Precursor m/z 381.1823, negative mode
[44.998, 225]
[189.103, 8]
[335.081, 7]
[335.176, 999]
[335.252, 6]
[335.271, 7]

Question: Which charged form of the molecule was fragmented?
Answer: [M+HCOO]-
Question: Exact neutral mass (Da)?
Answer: 336.1838
Question: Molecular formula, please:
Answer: C21H24N2O2
Question: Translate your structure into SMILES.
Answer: CCN1C(=O)CCc2cc(NC(=O)CCCc3ccccc3)ccc21
Question: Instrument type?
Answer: Orbitrap ID-X
Question: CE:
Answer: NCE 20%
